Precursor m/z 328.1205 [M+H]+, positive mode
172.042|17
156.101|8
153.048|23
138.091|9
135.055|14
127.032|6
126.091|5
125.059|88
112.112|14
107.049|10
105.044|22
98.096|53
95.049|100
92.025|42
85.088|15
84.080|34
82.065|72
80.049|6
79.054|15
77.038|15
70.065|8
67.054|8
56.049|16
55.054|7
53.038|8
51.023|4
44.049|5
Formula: C15H21NO5S
Precursor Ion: C15H22NO5S+
Diagnostic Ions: 84.080 = tetrahydropyridinium (piperidine type), 77.038 = phenyl
Rdbe: 6
Smiles: C(CC1CCN(S(=O)(=O)c2cccc(OC)c2)CC1)C(=O)O
Instrument: Orbitrap ID-X
Collision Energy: NCE 60
